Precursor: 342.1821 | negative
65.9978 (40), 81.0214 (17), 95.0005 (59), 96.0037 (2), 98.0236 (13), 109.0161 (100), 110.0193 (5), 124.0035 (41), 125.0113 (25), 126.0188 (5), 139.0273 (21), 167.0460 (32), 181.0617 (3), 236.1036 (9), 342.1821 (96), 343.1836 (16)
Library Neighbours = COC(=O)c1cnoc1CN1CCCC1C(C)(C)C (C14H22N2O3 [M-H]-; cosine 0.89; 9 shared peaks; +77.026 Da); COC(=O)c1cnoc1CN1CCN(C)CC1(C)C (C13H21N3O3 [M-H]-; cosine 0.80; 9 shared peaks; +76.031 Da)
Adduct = [M-H]-
Candidate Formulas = C19H25N3O3 (-0.6 ppm), C19H25F4N (-8.6 ppm), C15H29N5S2 (+8.6 ppm); 39 CHNOPSFCl formulas within 10 ppm
Formula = C19H25N3O3
Fragments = 167.0460 C7H7N2O3-; 139.0273 C6H5NO3-; 125.0113 C5H3NO3-; 124.0035 C5H2NO3-; 109.0161 C5H3NO2-; 95.0005 C4HNO2-; 81.0214 C4H3NO-; 65.9978 C3NO-
Name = methyl 5-[(4-benzyl-5-methyl-1,4-diazepan-1-yl)methyl]-1,2-oxazole-4-carboxylate
Smiles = COC(=O)c1cnoc1CN1CCC(C)N(Cc2ccccc2)CC1
Instrument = Bruker timsTOF Pro 2
Collision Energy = 40 eV
Ccs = 203.5
